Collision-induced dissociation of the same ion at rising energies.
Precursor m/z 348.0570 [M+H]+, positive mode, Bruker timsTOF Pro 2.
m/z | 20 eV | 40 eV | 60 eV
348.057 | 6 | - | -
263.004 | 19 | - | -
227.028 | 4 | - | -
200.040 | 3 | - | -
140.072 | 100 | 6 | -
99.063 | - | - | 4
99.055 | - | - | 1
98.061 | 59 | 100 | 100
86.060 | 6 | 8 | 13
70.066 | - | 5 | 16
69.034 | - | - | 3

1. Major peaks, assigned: 263.004 C12H8ClN2OS+, 98.061 C5H8NO+, 86.060 C4H8NO+, 70.066 C4H8N+
2. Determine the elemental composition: C16H14ClN3O2S
3. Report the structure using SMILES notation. c1cccc2c(Cl)c(-c3noc(CCN4CCCC4=O)n3)sc12
